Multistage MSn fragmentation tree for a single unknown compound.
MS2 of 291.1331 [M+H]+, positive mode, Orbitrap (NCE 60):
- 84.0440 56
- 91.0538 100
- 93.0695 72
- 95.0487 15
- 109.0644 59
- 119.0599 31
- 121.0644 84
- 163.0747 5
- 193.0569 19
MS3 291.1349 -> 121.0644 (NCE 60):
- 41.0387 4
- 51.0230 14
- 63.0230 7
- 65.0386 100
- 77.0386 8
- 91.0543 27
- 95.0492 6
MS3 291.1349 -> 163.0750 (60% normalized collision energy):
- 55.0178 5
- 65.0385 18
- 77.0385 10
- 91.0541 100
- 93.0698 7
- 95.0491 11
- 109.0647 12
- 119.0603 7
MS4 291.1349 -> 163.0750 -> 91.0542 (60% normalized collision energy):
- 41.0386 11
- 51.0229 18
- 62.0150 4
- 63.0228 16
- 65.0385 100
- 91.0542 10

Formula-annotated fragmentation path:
C15H19N2O4+ -(C7H10N2O3)-> C8H9O+
C15H19N2O4+ -(C5H8N2O2)-> C10H11O2+ -(C3H4O2)-> C7H7+
What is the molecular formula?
C15H18N2O4
Putative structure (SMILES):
Cc1ccc(OCCC(=O)NC2CCC(=O)NC2=O)cc1
